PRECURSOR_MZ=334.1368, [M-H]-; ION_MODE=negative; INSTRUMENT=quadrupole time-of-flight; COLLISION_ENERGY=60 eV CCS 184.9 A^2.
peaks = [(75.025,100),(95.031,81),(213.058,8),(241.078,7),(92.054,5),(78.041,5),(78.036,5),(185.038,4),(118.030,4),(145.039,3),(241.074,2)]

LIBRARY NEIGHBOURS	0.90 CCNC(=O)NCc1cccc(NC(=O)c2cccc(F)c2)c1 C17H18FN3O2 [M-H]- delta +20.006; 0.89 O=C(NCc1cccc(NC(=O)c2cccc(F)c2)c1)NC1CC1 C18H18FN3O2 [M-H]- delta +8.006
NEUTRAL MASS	335.1434
CANDIDATE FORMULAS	C20H18FN3O (+2.0 ppm), C12H19F6N3O (+2.5 ppm), C12H22F5N3S (-4.1 ppm), C23H17N3 (+5.5 ppm), C16H27Cl2NO2 (+6.5 ppm); 45 CHNOPSFCl formulas within 10 ppm
FORMULA	C20H18FN3O
FRAGMENTS	241.078 C14H10FN2O-; 118.030 C7H4NO-; 95.031 C6H4F-
NAME	3-fluoro-N-[3-({[(pyridin-4-yl)methyl]amino}methyl)phenyl]benzamide
SMILES	O=C(Nc1cccc(CNCc2ccncc2)c1)c1cccc(F)c1
